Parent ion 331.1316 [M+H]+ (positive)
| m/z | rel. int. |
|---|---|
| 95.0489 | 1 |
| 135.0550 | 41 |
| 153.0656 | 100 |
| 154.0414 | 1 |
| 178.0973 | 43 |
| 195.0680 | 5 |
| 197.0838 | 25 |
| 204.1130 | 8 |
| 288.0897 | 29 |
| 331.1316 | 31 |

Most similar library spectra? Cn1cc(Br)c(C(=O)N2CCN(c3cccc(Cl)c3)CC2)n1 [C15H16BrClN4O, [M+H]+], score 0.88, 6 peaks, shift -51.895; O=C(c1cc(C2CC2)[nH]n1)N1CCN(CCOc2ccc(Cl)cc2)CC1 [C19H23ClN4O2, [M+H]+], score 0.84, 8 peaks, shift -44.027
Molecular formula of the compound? C17H19ClN4O
Write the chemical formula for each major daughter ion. 288.0897 C15H15ClN3O+, 204.1130 C11H14N3O+, 197.0838 C10H14ClN2+, 178.0973 C9H12N3O+, 135.0550 C7H7N2O+
What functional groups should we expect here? amide; aniline nitrogen; benzene ring; piperazine; pyrazole; aryl chloride
Translate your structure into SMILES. O=C(c1cc(C2CC2)[nH]n1)N1CCN(c2ccc(Cl)cc2)CC1
Molecule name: 1-(4-CHLOROPHENYL)-4-(3-CYCLOPROPYL-1H-PYRAZOLE-5-CARBONYL)PIPERAZINE
Instrument: Orbitrap ID-X
Collision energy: NCE 30%
